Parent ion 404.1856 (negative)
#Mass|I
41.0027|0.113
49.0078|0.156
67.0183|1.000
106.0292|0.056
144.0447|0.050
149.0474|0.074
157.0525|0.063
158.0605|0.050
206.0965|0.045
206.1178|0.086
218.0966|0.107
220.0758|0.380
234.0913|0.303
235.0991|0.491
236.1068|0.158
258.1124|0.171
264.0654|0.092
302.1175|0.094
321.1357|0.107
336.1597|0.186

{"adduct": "[M-H]-", "formula": "C25H27NO4", "fragments": "336.1597 C21H22NO3-; 258.1124 C15H16NO3-; 234.0913 C16H12NO-; 220.0758 C15H10NO-; 67.0183 C4H3O-", "groups": "ester, ketone, benzene ring, furan", "smiles": "CCCCOC(=O)C1=C(C)NC2=C(C(=O)CC(c3ccccc3)C2)C1c1ccco1", "instrument": "Orbitrap ID-X", "collision_energy": "60% (normalized)"}
